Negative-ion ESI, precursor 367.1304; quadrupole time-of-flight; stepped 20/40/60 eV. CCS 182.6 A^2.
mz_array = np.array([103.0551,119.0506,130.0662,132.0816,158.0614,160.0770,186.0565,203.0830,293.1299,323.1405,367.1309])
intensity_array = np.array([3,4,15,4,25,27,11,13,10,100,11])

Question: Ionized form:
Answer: [M-H]-
Question: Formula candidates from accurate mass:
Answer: C20H20N2O5 (+1.2 ppm), C10H18F2N8O5 (+2.3 ppm), C13H17FN8O4 (+5.4 ppm), C12H21FN4O8 (+9.1 ppm); 105 CHNOPSFCl formulas within 10 ppm
Question: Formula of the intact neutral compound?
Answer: C20H20N2O5
Question: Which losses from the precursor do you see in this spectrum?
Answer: CO2 (carbon dioxide) to 323.1405
Question: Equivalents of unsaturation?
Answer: 12
Question: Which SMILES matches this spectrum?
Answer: COc1ccc(CNC(=O)C2CC(=O)N(C)c3ccccc32)cc1C(=O)O
Question: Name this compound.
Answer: 2-methoxy-5-{[(1-methyl-2-oxo-1,2,3,4-tetrahydroquinolin-4-yl)formamido]methyl}benzoic acid
